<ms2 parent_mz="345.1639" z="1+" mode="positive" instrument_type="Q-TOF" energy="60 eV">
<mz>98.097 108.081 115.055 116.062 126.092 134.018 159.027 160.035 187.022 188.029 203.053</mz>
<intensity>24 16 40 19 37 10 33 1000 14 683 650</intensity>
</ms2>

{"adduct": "[M+H]+", "formula": "C19H24N2O2S", "smiles": "COc1ccc(-c2ccc(CNC(=O)C3CCN(C)CC3)s2)cc1"}
